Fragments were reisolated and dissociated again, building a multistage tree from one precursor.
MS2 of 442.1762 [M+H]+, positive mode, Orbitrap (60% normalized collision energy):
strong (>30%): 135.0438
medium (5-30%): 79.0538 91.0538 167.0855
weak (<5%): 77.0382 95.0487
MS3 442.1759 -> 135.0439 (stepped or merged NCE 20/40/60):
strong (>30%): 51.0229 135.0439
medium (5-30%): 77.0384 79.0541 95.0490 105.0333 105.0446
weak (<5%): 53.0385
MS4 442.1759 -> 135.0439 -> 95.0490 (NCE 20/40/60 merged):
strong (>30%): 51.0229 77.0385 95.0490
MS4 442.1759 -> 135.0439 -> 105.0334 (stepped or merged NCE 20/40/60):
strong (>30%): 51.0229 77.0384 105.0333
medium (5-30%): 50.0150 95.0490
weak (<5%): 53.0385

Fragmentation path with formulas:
C26H24N3O4+ -(C18H17N3O2)-> C8H7O2+ -(C2O)-> C6H7O+
C26H24N3O4+ -(C18H17N3O2)-> C8H7O2+ -(CH2O)-> C7H5O+
formula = C26H23N3O4
smiles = O=C(NCc1ccc2c(c1)OCO2)c1cn(Cc2ccccc2)nc1OCc1ccccc1
